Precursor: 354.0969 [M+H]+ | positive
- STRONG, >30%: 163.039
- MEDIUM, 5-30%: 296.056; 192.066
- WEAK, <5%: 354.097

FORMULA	C19H15NO6
SMILES	CC(=O)CC(c1ccc([N+](=O)[O-])cc1)c1c(O)c2ccccc2oc1=O
NAME	Acenocoumarol
INSTRUMENT	Orbitrap ID-X
COLLISION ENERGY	NCE 20%
